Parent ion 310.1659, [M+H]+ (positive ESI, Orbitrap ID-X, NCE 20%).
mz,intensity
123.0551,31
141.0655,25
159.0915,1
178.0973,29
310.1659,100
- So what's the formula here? C17H19N5O
- Any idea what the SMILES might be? Cc1cc(C(=O)N2CC(n3c(C)nc4ccccc43)C2)nn1C
